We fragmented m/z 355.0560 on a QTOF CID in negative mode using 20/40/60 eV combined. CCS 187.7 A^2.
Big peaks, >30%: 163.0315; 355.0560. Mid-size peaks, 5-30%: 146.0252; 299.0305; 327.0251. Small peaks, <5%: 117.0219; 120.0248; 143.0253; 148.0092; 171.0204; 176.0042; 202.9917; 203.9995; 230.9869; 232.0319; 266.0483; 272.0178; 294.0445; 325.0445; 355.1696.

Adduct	[M-H]-
Formula	C18H13FN2O3S
Name	N-[4-(2,3-dihydro-1,4-benzodioxin-6-yl)-1,3-thiazol-2-yl]-4-fluorobenzamide
Smiles	c1c(-c2csc(NC(=O)c3ccc(F)cc3)n2)ccc2c1OCCO2
